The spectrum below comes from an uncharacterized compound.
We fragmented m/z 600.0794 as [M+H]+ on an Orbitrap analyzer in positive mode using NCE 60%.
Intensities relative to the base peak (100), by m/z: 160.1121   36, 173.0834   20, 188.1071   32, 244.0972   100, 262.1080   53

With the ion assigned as [M+H]+, the free molecule has mass 600.0794 - 1.0073 = 599.0721.
Allowing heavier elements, C27H26BrN3O6S fits at -0.7 ppm (RDBE 16).
How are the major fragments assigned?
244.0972 C14H14NO3+, loss of C13H13BrN2O3S
188.1071 C12H14NO+, loss of C15H13BrN2O5S
173.0834 C11H11NO+, loss of C16H16BrN2O5S
160.1121 C11H14N+, loss of C16H13BrN2O6S
Compound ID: STAT3-IN-3; molecular formula C27H26BrN3O6S; SMILES CCN(CC)c1ccc2cc(C(=O)N3CCN(C(=O)C4=Cc5c(Br)cccc5S4(=O)=O)CC3)c(=O)oc2c1
